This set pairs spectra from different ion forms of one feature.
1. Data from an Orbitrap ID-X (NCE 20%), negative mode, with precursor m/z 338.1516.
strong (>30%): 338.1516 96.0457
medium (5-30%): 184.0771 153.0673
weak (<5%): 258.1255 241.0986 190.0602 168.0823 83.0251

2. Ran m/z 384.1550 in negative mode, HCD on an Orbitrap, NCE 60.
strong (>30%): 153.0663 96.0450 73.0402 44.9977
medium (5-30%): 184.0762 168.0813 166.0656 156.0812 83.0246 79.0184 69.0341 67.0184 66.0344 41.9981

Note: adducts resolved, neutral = 339.1589 from 338.1516 as [M-H]-, 339.1568 from 384.1550 as [M+HCOO]-.
What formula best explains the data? C19H21N3O3. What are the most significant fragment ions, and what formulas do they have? from the [M+HCOO]- precursor, 153.0663 C7H9N2O2-; 96.0450 C5H6NO-; 73.0402 C2H5N2O-; 67.0184 C4H3O-; 66.0344 C4H4N-. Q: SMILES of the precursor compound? c1cccc2[nH]cc(CCCC(=O)NCC(=O)NCc3ccco3)c12.
